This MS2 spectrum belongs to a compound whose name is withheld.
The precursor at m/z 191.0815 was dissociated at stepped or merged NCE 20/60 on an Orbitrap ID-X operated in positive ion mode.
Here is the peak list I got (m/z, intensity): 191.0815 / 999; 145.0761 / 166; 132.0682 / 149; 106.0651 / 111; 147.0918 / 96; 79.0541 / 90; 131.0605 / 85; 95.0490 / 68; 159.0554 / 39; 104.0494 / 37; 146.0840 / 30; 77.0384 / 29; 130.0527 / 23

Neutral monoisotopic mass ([M+H]+): 191.0815 - 1.0073 = 190.0742 Da
The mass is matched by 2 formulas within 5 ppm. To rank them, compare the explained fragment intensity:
C10H10N2O2 0.0 ppm, 100%
C5H11ClN6 +4.5 ppm, 0%
Unlike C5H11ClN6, C10H10N2O2 can explain m/z 145.0761, namely as C9H9N2+.
The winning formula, C10H10N2O2, shows a 0.0 ppm deviation and RDBE 7.
Annotated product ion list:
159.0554 C9H7N2O+, loss of CH4O
147.0918 C9H11N2+, loss of carbon dioxide (CO2)
145.0761 C9H9N2+, loss of formic acid (or H2O + CO) (CH2O2)
132.0682 C8H8N2+, loss of C2H3O2
131.0605 C8H7N2+, loss of C2H4O2
These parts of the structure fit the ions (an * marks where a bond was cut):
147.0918 *c1ccc2nc(C)n(C)c2c1
145.0761 *c1ccc2nc(C)n(C)c2c1
Compound: n1c(C)n(C)c2cc(C(=O)O)ccc12; Formula: C10H10N2O2
